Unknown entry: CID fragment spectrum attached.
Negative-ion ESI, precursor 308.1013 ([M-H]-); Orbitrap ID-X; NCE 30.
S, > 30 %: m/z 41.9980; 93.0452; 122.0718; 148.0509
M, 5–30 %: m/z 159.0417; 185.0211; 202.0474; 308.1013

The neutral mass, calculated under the [M-H]- assumption, is 308.1013 + 1.0073 = 309.1086 Da.
Elemental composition C15H14F3N3O (-1.0 ppm, RDBE 9), picked from 20 formulas within 5 ppm.
The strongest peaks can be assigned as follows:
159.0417 C8H6F3-, loss of C7H7N3O
148.0509 C7H6N3O-, loss of C8H7F3
122.0718 C6H8N3-, loss of C9H5F3O
93.0452 C5H5N2-, loss of C10H8F3NO
41.9980 CNO-, loss of C14H13F3N2; cyanate
Assign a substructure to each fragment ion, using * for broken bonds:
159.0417 *Cc1cccc(C(F)(F)F)c1
148.0509 *C(=O)N1CCc2nc[nH]c2C1
122.0718 *N1CCc2nc[nH]c2C1
The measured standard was 1-{1H,4H,5H,6H,7H-IMIDAZO[4,5-C]PYRIDIN-5-YL}-2-[3-(TRIFLUOROMETHYL)PHENYL]ETHAN-1-ONE (C15H14F3N3O), SMILES O=C(Cc1cccc(C(F)(F)F)c1)N1CCc2nc[nH]c2C1.
Isomeric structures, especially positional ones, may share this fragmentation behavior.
